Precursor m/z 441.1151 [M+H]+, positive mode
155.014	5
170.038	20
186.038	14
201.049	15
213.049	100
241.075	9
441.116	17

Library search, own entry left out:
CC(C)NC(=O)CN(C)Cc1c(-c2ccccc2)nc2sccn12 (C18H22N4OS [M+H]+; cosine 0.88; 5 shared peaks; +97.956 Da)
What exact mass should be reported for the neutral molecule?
440.1074
Which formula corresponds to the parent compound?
C22H21ClN4O2S
Structural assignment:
COc1ccc(Cl)cc1NC(=O)CN(C)Cc1c(-c2ccccc2)nc2sccn12
Name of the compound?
N-(5-chloro-2-methoxyphenyl)-2-[methyl({6-phenylimidazo[2,1-b][1,3]thiazol-5-yl}methyl)amino]acetamide
Instrument:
Bruker timsTOF Pro 2
Which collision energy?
stepped 20/40/60 eV
Collision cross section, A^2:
196.8
